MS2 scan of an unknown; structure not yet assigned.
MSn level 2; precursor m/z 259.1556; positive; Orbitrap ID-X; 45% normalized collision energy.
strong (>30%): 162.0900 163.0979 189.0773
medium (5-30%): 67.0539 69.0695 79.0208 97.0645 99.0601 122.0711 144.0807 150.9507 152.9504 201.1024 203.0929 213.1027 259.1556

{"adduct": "[M+H]+", "formula": "C14H18N4O", "groups": "amide; pyridine; pyrazole", "smiles": "Cc1nn(C)c2ncc(NC(=O)C3CC3(C)C)cc12"}
